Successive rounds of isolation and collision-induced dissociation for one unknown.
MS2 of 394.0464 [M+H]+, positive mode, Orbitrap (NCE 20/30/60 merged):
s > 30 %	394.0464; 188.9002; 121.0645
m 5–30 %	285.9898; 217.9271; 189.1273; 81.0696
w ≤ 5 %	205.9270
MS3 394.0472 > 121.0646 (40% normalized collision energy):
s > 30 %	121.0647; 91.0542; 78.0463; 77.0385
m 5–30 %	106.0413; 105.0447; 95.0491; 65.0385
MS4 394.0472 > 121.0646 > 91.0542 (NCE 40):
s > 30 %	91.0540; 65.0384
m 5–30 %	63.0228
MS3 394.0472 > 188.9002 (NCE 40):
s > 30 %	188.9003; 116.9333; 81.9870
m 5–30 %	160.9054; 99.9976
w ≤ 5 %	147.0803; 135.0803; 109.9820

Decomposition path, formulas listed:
C18H21BrNO2S+ -(C10H12BrNOS)-> C8H9O+ -(CH2O)-> C7H7+
C18H21BrNO2S+ -(C13H19NO)-> C5H2BrOS+
Empirical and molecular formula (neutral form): C18H20BrNO2S. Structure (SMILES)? COc1ccc(C2CCCCN(C(=O)c3cc(Br)cs3)C2)cc1.
